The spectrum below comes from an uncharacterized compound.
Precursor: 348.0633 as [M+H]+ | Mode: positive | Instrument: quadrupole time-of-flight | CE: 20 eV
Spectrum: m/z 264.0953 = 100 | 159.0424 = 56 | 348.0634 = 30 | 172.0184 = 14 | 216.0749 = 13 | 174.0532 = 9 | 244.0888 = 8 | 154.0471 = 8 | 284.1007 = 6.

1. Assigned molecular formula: C13H12F3N3O3S
2. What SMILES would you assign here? O=S(=O)(Cc1ccccc1C(F)(F)F)Nc1noc(C2CC2)n1
3. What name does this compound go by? N-(5-cyclopropyl-1,2,4-oxadiazol-3-yl)-1-[2-(trifluoromethyl)phenyl]methanesulfonamide
